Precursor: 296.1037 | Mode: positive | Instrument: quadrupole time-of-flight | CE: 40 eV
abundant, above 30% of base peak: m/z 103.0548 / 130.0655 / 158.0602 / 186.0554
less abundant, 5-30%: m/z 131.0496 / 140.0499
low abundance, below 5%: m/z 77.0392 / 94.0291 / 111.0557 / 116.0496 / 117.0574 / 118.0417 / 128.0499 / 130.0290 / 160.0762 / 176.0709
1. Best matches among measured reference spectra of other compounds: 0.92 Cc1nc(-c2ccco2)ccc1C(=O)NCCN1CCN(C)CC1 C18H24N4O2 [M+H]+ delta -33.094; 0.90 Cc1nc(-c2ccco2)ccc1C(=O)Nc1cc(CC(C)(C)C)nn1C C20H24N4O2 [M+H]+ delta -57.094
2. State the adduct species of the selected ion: [M+H]+
3. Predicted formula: C16H13N3O3
4. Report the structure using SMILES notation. Cc1nc(-c2ccco2)ccc1C(=O)Nc1ncccc1O
